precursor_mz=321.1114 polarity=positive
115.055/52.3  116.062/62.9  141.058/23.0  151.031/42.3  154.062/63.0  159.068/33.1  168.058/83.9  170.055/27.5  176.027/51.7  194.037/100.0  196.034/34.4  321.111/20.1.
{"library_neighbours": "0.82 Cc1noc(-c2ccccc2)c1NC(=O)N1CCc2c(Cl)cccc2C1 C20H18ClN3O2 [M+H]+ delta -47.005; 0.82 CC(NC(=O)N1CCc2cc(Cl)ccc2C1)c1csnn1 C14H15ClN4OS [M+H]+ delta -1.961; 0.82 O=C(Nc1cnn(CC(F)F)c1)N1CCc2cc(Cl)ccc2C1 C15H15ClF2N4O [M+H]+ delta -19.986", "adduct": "[M+H]+", "formula": "C15H17ClN4O2", "precursor_ion": "C15H18ClN4O2+", "fragments": "194.037 C10H9ClNO+; 176.027 C10H7ClN+; 168.058 C9H11ClN+; 154.062 C6H8N3O2+; 151.031 C9H8Cl+; 141.058 C10H7N+; 116.062 C9H8+; 115.055 C9H7+", "smiles": "Cc1noc(CCNC(=O)N2CCc3c(Cl)cccc3C2)n1", "instrument": "Bruker timsTOF Pro 2", "collision_energy": "20/40/60 eV combined", "ccs": "175.6"}
